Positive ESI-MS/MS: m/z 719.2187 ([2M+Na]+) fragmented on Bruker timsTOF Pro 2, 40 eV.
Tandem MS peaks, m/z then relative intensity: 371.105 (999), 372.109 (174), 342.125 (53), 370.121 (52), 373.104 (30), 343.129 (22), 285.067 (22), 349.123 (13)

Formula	C17H20N2O4S
Rdbe	9
Smiles	Cc1ccc(C(=O)N2CCCC(NS(=O)(=O)c3ccccc3)C2)o1
